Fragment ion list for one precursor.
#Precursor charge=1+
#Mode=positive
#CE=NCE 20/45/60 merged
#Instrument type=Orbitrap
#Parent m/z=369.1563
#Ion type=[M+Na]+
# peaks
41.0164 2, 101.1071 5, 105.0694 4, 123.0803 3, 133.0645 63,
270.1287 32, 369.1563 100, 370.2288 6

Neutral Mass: 346.1681
Precursor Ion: C22H22N2NaO2+
Fragments: 133.0645 C9H9O+
Formula: C22H22N2O2
Rdbe: 13
Groups: amide, benzene ring
Smiles: CC(C)C(=O)Nc1cccc(NC(=O)Cc2cccc3ccccc23)c1
